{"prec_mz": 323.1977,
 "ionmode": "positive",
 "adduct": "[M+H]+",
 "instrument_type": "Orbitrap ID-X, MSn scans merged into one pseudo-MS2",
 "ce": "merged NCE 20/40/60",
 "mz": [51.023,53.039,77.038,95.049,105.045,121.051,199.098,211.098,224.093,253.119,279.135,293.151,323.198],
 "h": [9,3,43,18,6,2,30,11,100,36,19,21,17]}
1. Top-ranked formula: C18H22N6
2. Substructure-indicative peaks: 77.038 = phenyl
3. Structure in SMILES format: CC1CCN(c2nc(Nc3ccccc3)c3cnn(C)c3n2)CC1
